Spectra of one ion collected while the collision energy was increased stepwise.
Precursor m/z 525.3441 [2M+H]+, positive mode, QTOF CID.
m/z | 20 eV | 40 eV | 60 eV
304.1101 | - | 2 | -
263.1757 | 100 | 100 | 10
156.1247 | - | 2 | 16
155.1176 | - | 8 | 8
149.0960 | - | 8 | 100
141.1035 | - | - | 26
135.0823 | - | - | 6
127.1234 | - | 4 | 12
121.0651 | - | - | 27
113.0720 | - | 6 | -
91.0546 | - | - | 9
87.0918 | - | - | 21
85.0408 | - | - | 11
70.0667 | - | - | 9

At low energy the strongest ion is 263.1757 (C15H23N2O2+), but at high energy 149.0960 (C10H13O+) outgrows it.
FORMULA: C15H22N2O2
SMILES: CCC(Oc1cccc(C)c1)C(=O)N1CCC(N)C1
